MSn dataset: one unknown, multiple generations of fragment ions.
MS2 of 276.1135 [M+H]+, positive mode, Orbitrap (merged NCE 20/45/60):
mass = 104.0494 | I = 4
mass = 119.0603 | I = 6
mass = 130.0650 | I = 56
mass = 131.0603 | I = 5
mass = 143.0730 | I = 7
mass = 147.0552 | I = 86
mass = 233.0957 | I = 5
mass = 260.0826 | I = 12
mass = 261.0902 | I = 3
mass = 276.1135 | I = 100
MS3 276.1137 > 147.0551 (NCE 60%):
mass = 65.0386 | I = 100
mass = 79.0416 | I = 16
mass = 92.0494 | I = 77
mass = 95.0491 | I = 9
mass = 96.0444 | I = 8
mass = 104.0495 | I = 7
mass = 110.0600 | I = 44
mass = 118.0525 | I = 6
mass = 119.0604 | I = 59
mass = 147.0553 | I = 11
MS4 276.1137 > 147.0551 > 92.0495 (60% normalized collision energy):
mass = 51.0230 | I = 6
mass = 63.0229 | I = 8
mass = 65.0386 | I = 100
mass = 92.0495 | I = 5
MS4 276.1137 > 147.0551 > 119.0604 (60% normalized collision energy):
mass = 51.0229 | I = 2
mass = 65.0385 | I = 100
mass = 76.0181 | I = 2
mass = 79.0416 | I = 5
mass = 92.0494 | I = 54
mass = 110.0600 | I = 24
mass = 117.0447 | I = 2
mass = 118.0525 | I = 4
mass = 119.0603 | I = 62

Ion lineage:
C17H14N3O+ -(C9H7N)-> C8H7N2O+ -(C2HNO)-> C6H6N+
C17H14N3O+ -(C9H7N)-> C8H7N2O+ -(CO)-> C7H7N2+
Formula	C17H13N3O
Smiles	Cn1cc(C=C2C(=O)Nc3cccnc32)c2ccccc21
